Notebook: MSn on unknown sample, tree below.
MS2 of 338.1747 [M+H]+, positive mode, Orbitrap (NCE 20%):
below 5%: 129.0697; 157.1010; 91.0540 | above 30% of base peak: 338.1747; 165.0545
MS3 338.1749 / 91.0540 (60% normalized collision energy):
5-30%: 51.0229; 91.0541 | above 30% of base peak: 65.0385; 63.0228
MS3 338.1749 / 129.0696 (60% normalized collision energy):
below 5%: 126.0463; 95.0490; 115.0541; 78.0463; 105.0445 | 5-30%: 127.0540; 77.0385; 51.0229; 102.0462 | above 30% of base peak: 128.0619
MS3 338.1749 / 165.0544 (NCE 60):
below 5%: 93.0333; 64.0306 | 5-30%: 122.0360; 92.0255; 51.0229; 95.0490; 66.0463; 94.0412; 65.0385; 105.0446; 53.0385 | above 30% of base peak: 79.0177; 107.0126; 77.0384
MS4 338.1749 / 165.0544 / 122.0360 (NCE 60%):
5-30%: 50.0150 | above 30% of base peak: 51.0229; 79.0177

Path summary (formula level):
C21H24NO3+, minus C14H17NO3 gives C7H7+
C21H24NO3+, minus C11H15NO3 gives C10H9+
C21H24NO3+, minus C12H15N gives C9H9O3+, minus C2H3O gives C7H6O2+
formula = C21H23NO3
smiles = COc1cc(OC)cc(C(=O)N2CC3(CC(c4ccccc4)C3)C2)c1
